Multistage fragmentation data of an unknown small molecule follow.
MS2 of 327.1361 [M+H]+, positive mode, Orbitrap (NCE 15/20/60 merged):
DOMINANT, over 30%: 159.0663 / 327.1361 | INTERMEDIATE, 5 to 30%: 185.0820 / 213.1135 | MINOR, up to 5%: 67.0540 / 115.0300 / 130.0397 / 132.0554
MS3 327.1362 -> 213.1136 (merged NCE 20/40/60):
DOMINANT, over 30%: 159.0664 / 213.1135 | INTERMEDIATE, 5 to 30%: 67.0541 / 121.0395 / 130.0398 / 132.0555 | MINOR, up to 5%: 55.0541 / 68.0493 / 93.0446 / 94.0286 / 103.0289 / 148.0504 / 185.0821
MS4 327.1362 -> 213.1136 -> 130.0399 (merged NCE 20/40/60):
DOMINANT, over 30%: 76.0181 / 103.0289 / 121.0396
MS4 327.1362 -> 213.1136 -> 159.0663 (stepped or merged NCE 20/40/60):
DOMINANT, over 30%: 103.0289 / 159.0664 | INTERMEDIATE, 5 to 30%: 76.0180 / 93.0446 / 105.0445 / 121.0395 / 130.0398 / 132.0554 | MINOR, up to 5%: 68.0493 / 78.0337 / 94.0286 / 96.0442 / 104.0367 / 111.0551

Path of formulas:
C16H16FN6O+ -(C4H3FN2O)-> C12H13N4+ -(C5H9N)-> C7H4N3+
C16H16FN6O+ -(C4H3FN2O)-> C12H13N4+ -(C4H6)-> C8H7N4+
1. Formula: C16H15FN6O
2. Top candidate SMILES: Fc1cnc(OC2CCN(c3ncnc4ncccc34)CC2)nc1
3. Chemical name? 5-fluoro-2-[(1-{pyrido[2,3-d]pyrimidin-4-yl}piperidin-4-yl)oxy]pyrimidine
